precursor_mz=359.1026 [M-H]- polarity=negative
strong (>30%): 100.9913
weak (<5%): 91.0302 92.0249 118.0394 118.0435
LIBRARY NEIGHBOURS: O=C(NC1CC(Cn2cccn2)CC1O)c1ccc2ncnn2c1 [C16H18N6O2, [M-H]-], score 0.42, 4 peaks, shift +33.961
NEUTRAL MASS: 360.1102
CANDIDATE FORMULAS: C16H17ClN6O2 (-0.8 ppm), C13H23ClF2N2O3S (+3.6 ppm), C10H19ClF2N6O4 (-7.1 ppm), C12H21N6O3PS (-9.6 ppm); 109 CHNOPSFCl formulas within 10 ppm
FORMULA: C16H17ClN6O2
PRECURSOR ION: C16H16ClN6O2-
FRAGMENTS: 100.9913 C3H2ClN2-, 91.0302 C5H3N2-
SMILES: O=C(NC1CC(Cn2cc(Cl)cn2)CC1O)c1ccn2ccnc2n1
INSTRUMENT: Bruker timsTOF Pro 2
COLLISION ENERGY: 60 eV
CCS: 191.5
